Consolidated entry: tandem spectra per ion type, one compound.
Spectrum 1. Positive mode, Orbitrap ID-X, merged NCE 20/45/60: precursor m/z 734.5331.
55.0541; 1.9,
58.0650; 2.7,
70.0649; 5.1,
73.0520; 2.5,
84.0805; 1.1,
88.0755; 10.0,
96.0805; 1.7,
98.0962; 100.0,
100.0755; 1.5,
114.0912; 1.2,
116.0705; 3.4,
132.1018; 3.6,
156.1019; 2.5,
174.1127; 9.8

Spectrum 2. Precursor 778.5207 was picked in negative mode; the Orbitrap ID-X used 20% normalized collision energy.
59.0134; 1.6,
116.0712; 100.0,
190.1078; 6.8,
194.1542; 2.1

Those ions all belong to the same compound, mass 733.5258 from 734.5331 as [M+H]+, 733.5225 from 778.5207 as [M+HCOO]-.
Q: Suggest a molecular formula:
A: C41H71N3O8
Q: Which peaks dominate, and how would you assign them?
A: from the [M+H]+ precursor, 174.1127 C8H16NO3+, 132.1018 C6H14NO2+, 98.0962 C6H12N+, 88.0755 C4H10NO+, 70.0649 C4H8N+
Q: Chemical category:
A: Organic oxygen compounds / Organooxygen compounds
Q: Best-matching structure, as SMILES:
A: CCC1OC(=O)CC(O)C(C)C(OC2OC(C)C(O)C(N(C)C)C2O)C(CCN2CCCCC2)CC(C)C(=O)C=CC(C)=CC1CN1CCCCC1
Q: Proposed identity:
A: Tildipirosin
